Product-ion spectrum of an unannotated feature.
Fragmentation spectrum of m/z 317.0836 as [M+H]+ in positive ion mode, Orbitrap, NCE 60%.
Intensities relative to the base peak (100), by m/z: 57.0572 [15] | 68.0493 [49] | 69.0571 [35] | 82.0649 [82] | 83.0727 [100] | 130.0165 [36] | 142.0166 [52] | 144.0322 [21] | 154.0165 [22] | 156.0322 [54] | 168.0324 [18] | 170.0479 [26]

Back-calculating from [M+H]+, 317.0836 - 1.0073 yields a neutral mass of 316.0763 Da.
34 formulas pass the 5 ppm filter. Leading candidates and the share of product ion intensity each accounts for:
C10H11ClF2N8 0.0 ppm, 100%
C9H20N2O6S2 +0.1 ppm, 100%
C12H17ClN4O2S +0.8 ppm, 100%
Explained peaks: C12H17ClN4O2S ties C10H11ClF2N8. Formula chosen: C12H17ClN4O2S (+0.8 ppm, RDBE 6).
Explained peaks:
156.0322 C6H7ClN3+, loss of C6H11NO2S
142.0166 C5H5ClN3+, loss of C7H13NO2S
83.0727 C5H9N+, loss of C7H9ClN3O2S
82.0649 C5H8N+, loss of C7H10ClN3O2S
68.0493 C4H6N+, loss of C8H12ClN3O2S
Structure: O=S(=O)(C1CC1)N1CCCN(c2ncc(Cl)cn2)CC1 (C12H17ClN4O2S).
